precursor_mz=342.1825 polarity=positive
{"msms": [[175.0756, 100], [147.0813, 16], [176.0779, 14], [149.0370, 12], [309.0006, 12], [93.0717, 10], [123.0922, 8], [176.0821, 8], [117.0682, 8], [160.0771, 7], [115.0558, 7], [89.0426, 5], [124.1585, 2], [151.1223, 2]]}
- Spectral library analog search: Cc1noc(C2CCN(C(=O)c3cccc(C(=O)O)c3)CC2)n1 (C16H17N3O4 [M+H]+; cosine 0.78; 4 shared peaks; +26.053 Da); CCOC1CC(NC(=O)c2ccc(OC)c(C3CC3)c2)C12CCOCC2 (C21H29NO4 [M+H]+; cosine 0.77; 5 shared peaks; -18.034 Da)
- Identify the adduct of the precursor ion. [M+H]+
- Molecular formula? C19H23N3O3
- Please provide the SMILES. COc1ccc(C(=O)NC2CCOC2c2cnn(C)c2)cc1C1CC1
- Instrument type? Bruker timsTOF Pro 2
- Collision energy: 40 eV
